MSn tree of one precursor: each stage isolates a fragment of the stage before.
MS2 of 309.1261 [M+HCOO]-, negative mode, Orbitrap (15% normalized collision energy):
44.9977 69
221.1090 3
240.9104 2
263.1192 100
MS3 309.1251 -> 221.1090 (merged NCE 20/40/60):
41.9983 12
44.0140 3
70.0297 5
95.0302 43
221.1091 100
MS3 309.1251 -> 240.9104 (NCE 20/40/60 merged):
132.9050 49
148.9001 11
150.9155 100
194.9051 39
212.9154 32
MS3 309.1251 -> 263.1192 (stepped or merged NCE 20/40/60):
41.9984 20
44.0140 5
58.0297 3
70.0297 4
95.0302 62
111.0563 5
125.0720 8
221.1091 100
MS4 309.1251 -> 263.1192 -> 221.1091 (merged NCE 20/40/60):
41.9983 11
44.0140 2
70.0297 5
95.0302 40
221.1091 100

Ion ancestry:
C15H18FN2O4- -(C3H4O3)-> C12H14FN2O-
C15H18FN2O4- -(CH2O2)-> C14H16FN2O2- -(C2H2O)-> C12H14FN2O-
FORMULA: C14H17FN2O2
SMILES: CC(=O)N1CCC(NC(=O)c2ccc(F)cc2)CC1
